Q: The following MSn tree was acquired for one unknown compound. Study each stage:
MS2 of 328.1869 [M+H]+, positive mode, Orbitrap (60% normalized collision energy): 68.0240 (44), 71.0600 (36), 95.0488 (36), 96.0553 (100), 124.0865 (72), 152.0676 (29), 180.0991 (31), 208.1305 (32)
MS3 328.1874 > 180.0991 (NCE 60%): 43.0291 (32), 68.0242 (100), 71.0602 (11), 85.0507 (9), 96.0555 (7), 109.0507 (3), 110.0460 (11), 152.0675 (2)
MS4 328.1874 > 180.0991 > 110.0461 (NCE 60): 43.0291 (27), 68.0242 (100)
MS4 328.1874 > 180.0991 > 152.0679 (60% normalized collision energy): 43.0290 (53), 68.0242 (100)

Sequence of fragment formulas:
C16H22N7O+ -(C10H12O)-> C6H10N7+ -(C2H4)-> C4H6N7+
formula	C16H21N7O
smiles	CCNc1nc(NCC)nc(N(C#N)CCOc2ccccc2)n1
